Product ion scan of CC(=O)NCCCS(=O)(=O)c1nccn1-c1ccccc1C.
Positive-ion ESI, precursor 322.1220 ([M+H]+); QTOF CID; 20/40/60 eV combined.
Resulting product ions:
mz 159.092 intens 100 = C10H11N2+
mz 100.076 intens 60 = C5H10NO+
mz 322.123 intens 29 = C15H20N3O3S+
mz 263.085 intens 12 = C13H15N2O2S+
mz 280.112 intens 11 = C13H18N3O2S+
mz 117.058 intens 9
mz 118.065 intens 7
mz 91.054 intens 5 = C7H7+
mz 72.045 intens 4 = C3H6NO+
mz 130.066 intens 3
mz 157.077 intens 3 = C10H9N2+
mz 132.081 intens 3
mz 199.124 intens 2
Ion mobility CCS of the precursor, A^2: 168.4
